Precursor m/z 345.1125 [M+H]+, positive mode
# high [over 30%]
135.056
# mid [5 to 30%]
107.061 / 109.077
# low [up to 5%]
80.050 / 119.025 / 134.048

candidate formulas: C7H17F5N6O2S (-0.5 ppm), C22H16O4 (+1.1 ppm), C14H26ClFO2S2 (+1.6 ppm), C17H17ClN4O2 (+3.5 ppm), C12H23ClFN2O4P (-4.6 ppm); 90 CHNOPSFCl formulas within 10 ppm
formula: C17H17ClN4O2
groups: lactam, urea, benzene ring, pyridine, aryl chloride
smiles: Cc1cnccc1NC(=O)NC1CCN(c2ccc(Cl)cc2)C1=O
instrument: Bruker timsTOF Pro 2
collision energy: 60 eV
